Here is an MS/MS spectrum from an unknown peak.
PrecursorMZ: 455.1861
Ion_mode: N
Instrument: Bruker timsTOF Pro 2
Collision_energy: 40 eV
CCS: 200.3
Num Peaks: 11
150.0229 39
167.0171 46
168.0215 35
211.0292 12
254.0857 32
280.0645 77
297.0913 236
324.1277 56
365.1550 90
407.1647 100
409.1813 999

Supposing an [M+HCOO]- ion, M works out to 455.1861 - 44.9982 = 410.1879 Da.
Taking C20H30N2O5S from the 116 candidates at 10 ppm (+0.9 ppm error, RDBE 7).
My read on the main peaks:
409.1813 C20H29N2O5S-, loss of formic acid from the adduct (CH2O2)
365.1550 C18H25N2O4S-, loss of C3H6O3
324.1277 C16H22NO4S-, loss of C5H9NO3
297.0913 C13H17N2O4S-, loss of C8H14O3
280.0645 C13H14NO4S-, loss of C8H17NO3
167.0171 C8H7O2S-, loss of C13H24N2O5
150.0229 C4H8NO3S-, loss of C17H23NO4
Rough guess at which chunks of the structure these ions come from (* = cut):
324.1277 *S(=O)(=O)c1ccc(CCC(=O)NC2CCCC2(C)CO)cc1
297.0913 *NC(=O)CCc1ccc(S(=O)(=O)N2CCOCC2)cc1
280.0645 *C(=O)CCc1ccc(S(=O)(=O)N2CCOCC2)cc1
167.0171 *CCc1ccc(S(*)(=O)=O)cc1
Compound: CC1(CO)CCCC1NC(=O)CCc1ccc(S(=O)(=O)N2CCOCC2)cc1; Formula: C20H30N2O5S
